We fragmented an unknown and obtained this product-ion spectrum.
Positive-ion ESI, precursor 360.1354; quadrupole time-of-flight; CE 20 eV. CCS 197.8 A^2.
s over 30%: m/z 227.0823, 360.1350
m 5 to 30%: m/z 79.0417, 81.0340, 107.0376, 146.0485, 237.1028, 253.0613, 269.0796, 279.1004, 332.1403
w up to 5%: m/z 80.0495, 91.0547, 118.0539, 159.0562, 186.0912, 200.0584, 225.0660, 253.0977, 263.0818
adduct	[M+H]+
formula	C21H17N3O3
smiles	O=C(c1cc(-c2ccncc2)on1)N(Cc1ccccc1)Cc1ccco1
